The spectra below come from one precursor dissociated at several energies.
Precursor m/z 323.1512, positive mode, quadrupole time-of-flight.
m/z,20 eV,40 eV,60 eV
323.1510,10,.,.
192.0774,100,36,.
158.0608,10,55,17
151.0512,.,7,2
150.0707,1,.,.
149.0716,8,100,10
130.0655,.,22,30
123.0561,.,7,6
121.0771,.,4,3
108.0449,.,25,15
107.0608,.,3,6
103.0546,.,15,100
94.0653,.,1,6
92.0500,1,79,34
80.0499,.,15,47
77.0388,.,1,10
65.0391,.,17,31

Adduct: [M+H]+
Fragments: 192.0774 C9H10N3O2+, 158.0608 C10H8NO+, 149.0716 C8H9N2O+, 130.0655 C9H8N+, 108.0449 C6H6NO+
Formula: C18H18N4O2
Smiles: Cc1ccc2cc(C(=O)N3CCc4c(ncn(C)c4=O)C3)[nH]c2c1
